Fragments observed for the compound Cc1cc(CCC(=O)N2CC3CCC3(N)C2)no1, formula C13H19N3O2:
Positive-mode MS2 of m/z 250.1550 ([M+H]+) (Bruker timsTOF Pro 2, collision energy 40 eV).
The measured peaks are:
# S, above 30% of base peak
110.061 [C6H8NO+], 138.056 [C7H8NO2+]
# M, 5-30%
77.039 [C6H5+], 79.055 [C6H7+], 82.065 [C5H8N+], 94.066 [C6H8N+], 95.061 [C5H7N2+], 96.045 [C5H6NO+], 96.081 [C6H10N+], 97.052 [C5H7NO+], 107.061 [C6H7N2+], 148.088 [C8H10N3+]
# W, below 5%
80.050 [C5H6N+], 81.058 [C5H7N+], 108.068 [C6H8N2+], 121.076 [C7H9N2+], 131.061 [C8H7N2+], 135.092 [C8H11N2+], 149.108 [C9H13N2+], 190.099 [C10H12N3O+]
